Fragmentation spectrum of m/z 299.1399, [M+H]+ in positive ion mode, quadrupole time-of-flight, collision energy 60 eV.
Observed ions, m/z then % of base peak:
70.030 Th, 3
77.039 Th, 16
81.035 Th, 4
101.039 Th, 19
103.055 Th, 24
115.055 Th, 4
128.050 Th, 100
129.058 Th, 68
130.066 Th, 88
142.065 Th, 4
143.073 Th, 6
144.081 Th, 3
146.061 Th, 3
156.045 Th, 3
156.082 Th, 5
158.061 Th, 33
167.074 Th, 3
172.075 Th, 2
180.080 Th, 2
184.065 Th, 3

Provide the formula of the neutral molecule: C17H18N2O3. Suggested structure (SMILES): O=C(c1cnc2ccccc2c1)N1CCOCC12CCOC2. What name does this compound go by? 6-(quinoline-3-carbonyl)-2,9-dioxa-6-azaspiro[4.5]decane.
